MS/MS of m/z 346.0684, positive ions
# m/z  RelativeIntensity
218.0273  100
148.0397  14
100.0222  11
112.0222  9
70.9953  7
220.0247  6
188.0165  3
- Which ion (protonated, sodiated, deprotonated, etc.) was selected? [M+H]+
- Elemental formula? C16H15N3O2S2
- Key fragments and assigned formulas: 218.0273 C11H8NO2S+; 112.0222 C5H6NS+; 100.0222 C4H6NS+
- What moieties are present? secondary amine, benzene ring, thiazole
- Top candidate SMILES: c1csc(CCNCc2csc(-c3ccc4c(c3)OCO4)n2)n1
- MS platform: Bruker timsTOF Pro 2
- Collision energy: 40 eV
- CCS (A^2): 182.8
